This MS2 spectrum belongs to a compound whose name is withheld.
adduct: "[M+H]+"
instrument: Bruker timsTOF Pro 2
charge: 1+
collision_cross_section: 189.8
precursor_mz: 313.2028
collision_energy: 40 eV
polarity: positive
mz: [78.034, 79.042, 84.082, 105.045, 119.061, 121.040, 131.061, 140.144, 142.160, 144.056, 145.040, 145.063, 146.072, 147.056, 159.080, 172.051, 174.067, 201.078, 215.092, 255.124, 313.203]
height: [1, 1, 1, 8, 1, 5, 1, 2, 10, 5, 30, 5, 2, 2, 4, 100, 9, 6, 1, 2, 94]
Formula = C18H24N4O
Smiles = CC(C)(C)C1CCCN(C(=O)c2cnn(-c3cccnc3)c2)C1
Name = 3-[4-(3-tert-butylpiperidine-1-carbonyl)-1H-pyrazol-1-yl]pyridine
